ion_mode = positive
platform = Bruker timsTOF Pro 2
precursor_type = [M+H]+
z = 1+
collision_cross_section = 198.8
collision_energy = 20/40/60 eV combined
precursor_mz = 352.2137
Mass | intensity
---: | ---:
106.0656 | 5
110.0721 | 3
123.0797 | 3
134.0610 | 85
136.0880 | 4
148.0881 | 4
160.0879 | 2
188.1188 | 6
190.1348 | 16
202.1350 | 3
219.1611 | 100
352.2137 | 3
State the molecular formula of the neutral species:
C20H25N5O
What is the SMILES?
c1(C)cnccc1CC(=O)N1CC(c2nc(C3CC3)n[nH]2)C(C2CC2)C1
